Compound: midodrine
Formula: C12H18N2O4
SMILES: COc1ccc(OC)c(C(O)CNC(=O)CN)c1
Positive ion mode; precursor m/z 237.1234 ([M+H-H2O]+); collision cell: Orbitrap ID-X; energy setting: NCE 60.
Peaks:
s (above 30% of base peak): m/z 148.0752 [C9H10NO+], 134.0596 [C8H8NO+], 133.0517 [C8H7NO+], 117.0569 [C8H7N+], 105.0569
m (5-30%): m/z 165.0780 [C9H11NO2+], 150.0545 [C8H8NO2+], 122.0596
